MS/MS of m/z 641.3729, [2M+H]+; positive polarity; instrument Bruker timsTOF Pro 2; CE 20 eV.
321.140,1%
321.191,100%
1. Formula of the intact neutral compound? C14H23F3N4O
